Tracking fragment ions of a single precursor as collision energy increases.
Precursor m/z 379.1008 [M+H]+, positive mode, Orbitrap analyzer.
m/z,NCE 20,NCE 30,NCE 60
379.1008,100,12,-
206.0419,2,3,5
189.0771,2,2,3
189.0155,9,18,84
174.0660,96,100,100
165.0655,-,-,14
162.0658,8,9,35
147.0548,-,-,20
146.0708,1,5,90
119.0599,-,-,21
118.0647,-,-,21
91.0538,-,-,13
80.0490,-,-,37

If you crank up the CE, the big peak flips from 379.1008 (C17H14F3N4O3+) to 174.0660 (C9H8N3O+).
fragments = 189.0155 C8H4F3O2+, 174.0660 C9H8N3O+, 162.0658 C8H8N3O+, 147.0548 C8H7N2O+, 146.0708 C8H8N3+, 118.0647 C8H8N+
formula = C17H13F3N4O3
smiles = O=C(c1cccc(OC(F)(F)F)c1)N1CCc2nc3cc[nH]n3c(=O)c2C1
